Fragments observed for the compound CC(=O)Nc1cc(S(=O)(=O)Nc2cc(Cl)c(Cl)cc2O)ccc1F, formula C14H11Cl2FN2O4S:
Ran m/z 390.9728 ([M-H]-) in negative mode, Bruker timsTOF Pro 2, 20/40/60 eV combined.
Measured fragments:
over 30%: m/z 152.052 [C8H7FNO-] / 216.014 [C8H7FNO3S-]
5 to 30%: m/z 132.046 [C8H6NO-] / 390.974 [C14H10Cl2FN2O4S-]
up to 5%: m/z 110.041 [C6H5FN-]
